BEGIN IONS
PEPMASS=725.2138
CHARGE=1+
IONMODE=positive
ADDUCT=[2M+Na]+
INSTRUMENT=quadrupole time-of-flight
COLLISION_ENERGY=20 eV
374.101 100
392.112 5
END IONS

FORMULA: C15H20F3NO3S
